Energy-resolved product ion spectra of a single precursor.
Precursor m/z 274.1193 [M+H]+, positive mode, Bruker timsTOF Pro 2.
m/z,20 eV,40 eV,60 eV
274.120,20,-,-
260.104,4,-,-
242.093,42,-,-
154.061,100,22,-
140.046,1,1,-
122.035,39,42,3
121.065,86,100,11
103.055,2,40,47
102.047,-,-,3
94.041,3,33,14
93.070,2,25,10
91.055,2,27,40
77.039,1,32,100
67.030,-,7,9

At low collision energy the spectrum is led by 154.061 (C6H8N3O2+); at high energy, 77.039 (C6H5+) takes over.
fragments	242.093 C13H12N3O2+; 154.061 C6H8N3O2+; 122.035 C5H4N3O+; 121.065 C8H9O+; 103.055 C8H7+; 94.041 C4H4N3+; 93.070 C7H9+; 91.055 C7H7+
formula	C14H15N3O3
smiles	COC(=O)c1ccc(NC(C)c2cccc(O)c2)nn1
